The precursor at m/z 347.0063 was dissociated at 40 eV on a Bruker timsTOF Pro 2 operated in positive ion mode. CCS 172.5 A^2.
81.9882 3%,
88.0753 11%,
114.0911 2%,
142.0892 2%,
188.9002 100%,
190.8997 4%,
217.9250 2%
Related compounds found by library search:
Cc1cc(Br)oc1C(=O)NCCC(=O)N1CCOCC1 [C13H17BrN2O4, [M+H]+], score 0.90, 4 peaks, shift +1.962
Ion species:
[M+H]+
Proposed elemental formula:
C12H15BrN2O3S
Common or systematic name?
5-bromo-N-[3-(morpholin-4-yl)-3-oxopropyl]thiophene-3-carboxamide
Inferred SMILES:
c1c(C(=O)NCCC(=O)N2CCOCC2)csc1Br
